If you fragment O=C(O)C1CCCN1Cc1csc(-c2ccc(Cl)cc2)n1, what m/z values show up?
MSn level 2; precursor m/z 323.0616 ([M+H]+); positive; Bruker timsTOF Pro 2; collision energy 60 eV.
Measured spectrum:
ProductMz | Height [%] | label
---: | ---: | ---:
70.9957 | 43 | 
102.0344 | 5 | 
110.9999 | 9 | C6H4Cl+
138.0112 | 100 | 
146.0187 | 5 | 
180.9888 | 6 | 
207.9986 | 13 | C10H7ClNS+
CCS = 173.3
